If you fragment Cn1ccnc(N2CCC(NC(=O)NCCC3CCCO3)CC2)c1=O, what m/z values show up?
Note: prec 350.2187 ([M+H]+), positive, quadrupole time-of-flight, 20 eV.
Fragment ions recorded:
**5-30%** 350.219 [C17H28N5O3+], 209.140 [C10H17N4O+], 192.114 [C10H14N3O+]
**30-100%** 235.120 [C11H15N4O2+], 116.107 [C6H14NO+]
